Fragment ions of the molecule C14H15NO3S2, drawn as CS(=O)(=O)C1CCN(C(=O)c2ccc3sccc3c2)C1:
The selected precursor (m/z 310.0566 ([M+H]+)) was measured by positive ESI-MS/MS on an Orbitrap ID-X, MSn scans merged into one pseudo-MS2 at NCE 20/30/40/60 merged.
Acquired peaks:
**W (below 5%)** 310.0572 [C14H16NO3S2+]
**M (5-30%)** 133.0106 [C8H5S+]; 107.0491; 63.0229
**S (above 30% of base peak)** 161.0056 [C9H5OS+]; 151.0211; 89.0385
